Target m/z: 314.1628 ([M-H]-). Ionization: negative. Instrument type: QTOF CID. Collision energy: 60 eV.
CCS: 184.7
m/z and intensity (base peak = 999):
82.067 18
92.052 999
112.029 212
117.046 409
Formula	C16H21N5O2
Smiles	CNC(=O)C(CC(C)C)NC(=O)c1cnn(-c2ccccc2)n1
